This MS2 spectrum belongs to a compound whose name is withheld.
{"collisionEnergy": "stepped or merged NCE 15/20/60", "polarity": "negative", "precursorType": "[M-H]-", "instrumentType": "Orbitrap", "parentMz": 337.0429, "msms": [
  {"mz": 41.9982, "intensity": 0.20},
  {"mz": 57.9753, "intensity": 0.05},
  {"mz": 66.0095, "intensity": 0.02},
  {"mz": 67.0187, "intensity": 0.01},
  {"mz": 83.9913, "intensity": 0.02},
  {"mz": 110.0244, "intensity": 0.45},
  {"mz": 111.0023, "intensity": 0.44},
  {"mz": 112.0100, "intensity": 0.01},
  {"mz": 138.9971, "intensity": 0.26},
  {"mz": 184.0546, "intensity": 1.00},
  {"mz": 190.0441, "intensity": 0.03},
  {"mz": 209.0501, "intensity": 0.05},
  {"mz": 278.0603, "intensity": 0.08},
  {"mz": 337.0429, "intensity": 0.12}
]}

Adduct [M-H]- -> M = 337.0429 + 1.0073 = 338.0502 Da
Of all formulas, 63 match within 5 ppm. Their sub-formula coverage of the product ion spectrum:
C11H16FN2O5PS +0.1 ppm, 97%
C12H16ClFN2O4S -0.5 ppm, 97%
C10H12F2N4O5S +1.6 ppm, 95%
C13H14N4O3S2 -1.6 ppm, 98%
C8H14F4N4O2S2 +2.2 ppm, 83%
Fragment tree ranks C13H14N4O3S2 first (-1.6 ppm, RDBE 9).
Consistent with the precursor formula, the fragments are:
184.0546 C7H10N3OS-, loss of C6H3NO2S
138.9971 C5H3N2OS-, loss of C8H10N2O2S
111.0023 C4H3N2S-, loss of C9H10N2O3S
110.0244 C5H4NO2-, loss of C8H9N3OS2
57.9753 CNS-, loss of C12H13N3O3S
41.9982 CNO-, loss of C12H13N3O2S2; cyanate
Identification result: 2-{[(2-furoylamino)carbothioyl]amino}-N,N,4-trimethyl-1,3-thiazole-5-carboxamide (C13H14N4O3S2) with SMILES Cc1nc(NC(=S)NC(=O)c2ccco2)sc1C(=O)N(C)C.
